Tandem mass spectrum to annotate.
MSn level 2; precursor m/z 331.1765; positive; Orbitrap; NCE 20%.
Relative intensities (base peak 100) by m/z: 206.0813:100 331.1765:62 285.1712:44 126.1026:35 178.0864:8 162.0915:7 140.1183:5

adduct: [M+H]+
formula: C17H22N4O3
smiles: C(c1ncnn1CC(C)C)N1CCOc2ccccc2C1C(=O)O
